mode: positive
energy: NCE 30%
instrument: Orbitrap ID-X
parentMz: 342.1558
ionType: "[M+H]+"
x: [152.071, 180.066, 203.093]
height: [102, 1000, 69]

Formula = C17H19N5O3
Fragments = 203.093 C10H11N4O+; 180.066 C9H10NO3+; 152.071 C8H10NO2+
Groups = amide, methoxy, pyridine
Smiles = COc1cn(CC(=O)NCCc2nnc3ccccn23)c(C)cc1=O
